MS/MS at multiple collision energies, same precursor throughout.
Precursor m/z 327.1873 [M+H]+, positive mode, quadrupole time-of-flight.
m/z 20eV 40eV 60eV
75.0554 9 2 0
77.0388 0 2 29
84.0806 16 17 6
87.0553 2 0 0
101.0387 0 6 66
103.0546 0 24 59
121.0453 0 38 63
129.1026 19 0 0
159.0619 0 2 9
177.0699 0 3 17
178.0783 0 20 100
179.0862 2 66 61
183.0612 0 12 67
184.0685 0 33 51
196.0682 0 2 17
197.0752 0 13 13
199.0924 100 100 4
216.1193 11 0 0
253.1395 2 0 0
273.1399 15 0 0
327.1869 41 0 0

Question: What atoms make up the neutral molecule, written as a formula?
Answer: C20H23FN2O
Question: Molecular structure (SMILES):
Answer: O=C(CNCC1CC1)NC(Cc1ccccc1)c1ccccc1F
